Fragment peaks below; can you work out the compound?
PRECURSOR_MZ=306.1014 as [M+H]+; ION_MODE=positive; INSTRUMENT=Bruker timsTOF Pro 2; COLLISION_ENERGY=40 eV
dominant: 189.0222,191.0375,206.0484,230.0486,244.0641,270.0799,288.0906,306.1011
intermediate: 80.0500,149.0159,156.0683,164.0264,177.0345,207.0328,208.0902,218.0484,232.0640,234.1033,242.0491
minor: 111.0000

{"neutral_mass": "305.0931", "precursor_ion": "C15H17ClN3O2+", "fragments": "288.0906 C15H15ClN3O+, 270.0799 C15H13ClN3+, 244.0641 C13H11ClN3+, 230.0486 C12H9ClN3+, 206.0484 C10H9ClN3+", "neutral_losses": "H2O (water) to 288.0906; H4O2 (two waters) to 270.0799", "formula": "C15H16ClN3O2", "rdbe": "9", "groups": "alcohol, aniline nitrogen, benzene ring, piperidine, aryl chloride", "smiles": "OC1CC(O)CN(c2ccc(-c3ccccc3Cl)nn2)C1", "name": "(3R,5S)-1-[6-(2-chlorophenyl)pyridazin-3-yl]piperidine-3,5-diol"}
